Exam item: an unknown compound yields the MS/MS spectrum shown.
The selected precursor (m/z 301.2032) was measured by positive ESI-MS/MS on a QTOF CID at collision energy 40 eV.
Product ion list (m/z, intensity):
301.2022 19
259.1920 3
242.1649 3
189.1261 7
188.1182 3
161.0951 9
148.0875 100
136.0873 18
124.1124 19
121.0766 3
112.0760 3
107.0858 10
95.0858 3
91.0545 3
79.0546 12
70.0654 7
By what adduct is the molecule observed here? [M+H]+. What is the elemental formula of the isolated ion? C17H25N4O+. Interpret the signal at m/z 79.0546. C6H7+. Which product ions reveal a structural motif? 70.0654 = pyrrolinium (proline/pyrrolidine immonium). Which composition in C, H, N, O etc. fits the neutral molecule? C17H24N4O. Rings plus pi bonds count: 8. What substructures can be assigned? amide, aniline nitrogen, pyrrolidine, pyrimidine. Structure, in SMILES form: CC(=O)N1CCCC1C1CCCN1c1ncnc2c1CCC2. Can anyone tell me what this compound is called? 1-(1'-{5H,6H,7H-cyclopenta[d]pyrimidin-4-yl}-[2,2'-bipyrrolidin]-1-yl)ethan-1-one.
